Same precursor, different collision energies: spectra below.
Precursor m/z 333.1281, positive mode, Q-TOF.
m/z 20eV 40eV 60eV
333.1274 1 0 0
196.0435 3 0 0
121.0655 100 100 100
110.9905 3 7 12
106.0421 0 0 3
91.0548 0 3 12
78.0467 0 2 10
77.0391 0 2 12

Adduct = [M+H]+
Fragments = 121.0655 C8H9O+; 110.9905 C5H3OS+; 91.0548 C7H7+; 77.0391 C6H5+
Formula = C17H20N2O3S
Smiles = COc1ccc(CNC(=O)CCCNC(=O)c2cccs2)cc1
